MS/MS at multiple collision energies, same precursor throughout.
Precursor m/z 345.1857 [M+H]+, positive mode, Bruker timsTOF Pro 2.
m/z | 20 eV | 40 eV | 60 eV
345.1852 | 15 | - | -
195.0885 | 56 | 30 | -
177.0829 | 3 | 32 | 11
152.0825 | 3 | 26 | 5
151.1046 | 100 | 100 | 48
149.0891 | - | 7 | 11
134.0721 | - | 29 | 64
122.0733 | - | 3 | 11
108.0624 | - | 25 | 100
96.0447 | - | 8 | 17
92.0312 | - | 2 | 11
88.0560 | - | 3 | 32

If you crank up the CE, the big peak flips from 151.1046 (C6H13F2N2+) to 108.0624 (C4H8F2N+).
Fragments: 195.0885 C8H11N4O2+; 177.0829 C7H11F2N2O+; 151.1046 C6H13F2N2+; 149.0891 C6H11F2N2+; 108.0624 C4H8F2N+; 96.0447 C5H6NO+; 92.0312 C3H4F2N+; 88.0560 C4H7FN+
Formula: C14H22F2N6O2
Smiles: O=C(NCc1nnc(C2CCCO2)[nH]1)N1CCN(CC(F)F)CC1
